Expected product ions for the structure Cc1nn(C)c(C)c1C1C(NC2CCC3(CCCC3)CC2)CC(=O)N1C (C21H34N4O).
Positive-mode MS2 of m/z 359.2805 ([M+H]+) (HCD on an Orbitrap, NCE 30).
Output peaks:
81.070 276 C6H9+
95.085 150 C7H11+
113.070 407 C5H9N2O+
192.113 922 C10H14N3O+
206.129 181 C11H16N3O+
223.155 999 C11H19N4O+
249.196 678 C15H25N2O+
359.280 363 C21H35N4O+
